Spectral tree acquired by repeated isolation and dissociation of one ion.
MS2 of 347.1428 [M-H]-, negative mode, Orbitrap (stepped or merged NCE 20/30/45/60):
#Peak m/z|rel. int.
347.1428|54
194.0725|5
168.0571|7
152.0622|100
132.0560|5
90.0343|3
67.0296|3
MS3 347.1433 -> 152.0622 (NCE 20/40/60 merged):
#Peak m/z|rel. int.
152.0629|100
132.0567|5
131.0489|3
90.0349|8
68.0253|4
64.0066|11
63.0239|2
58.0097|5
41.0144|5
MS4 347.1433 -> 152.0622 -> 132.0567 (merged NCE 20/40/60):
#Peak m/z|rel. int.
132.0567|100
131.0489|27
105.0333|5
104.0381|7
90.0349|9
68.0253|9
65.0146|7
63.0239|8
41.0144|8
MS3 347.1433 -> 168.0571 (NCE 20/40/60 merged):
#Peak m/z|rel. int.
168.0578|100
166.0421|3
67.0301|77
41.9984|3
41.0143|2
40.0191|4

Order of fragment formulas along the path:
C16H17F2N6O- -(C9H10FN3O)-> C7H7FN3- -(FH)-> C7H6N3-
FORMULA: C16H18F2N6O
NAME: 2-[4-(6-cyclopropyl-5-fluoropyrimidin-4-yl)piperazin-1-yl]-5-fluoro-6-methyl-3,4-dihydropyrimidin-4-one
SMILES: c1(C2CC2)ncnc(N2CCN(c3nc(C)c(F)c(=O)[nH]3)CC2)c1F
